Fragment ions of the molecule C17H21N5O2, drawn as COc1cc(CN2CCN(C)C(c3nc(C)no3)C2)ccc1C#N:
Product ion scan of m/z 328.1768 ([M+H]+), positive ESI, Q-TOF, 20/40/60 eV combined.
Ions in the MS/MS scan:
big peaks [over 30%]: 146.061 [C9H8NO+] 244.145 [C14H18N3O+] | mid-size peaks [5 to 30%]: 98.084 [C5H10N2+] 201.103 [C12H13N2O+] | small peaks [up to 5%]: 89.039 [C7H5+] 91.054 [C7H7+] 116.050 [C8H6N+] 172.076 [C11H10NO+]
